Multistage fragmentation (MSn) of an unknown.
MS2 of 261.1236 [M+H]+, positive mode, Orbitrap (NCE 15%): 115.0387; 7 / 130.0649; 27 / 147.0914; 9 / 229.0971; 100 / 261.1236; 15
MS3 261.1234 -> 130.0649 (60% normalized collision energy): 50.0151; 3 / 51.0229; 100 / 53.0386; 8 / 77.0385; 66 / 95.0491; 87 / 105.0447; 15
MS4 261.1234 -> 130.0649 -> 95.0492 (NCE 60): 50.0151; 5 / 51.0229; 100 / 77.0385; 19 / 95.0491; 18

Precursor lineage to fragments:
C14H17N2O3+ -(C5H9NO3)-> C9H8N+
Composition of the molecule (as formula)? C14H16N2O3
Q: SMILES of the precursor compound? COC(=O)CCC(=O)N1CCC(c2ccccc2)=N1
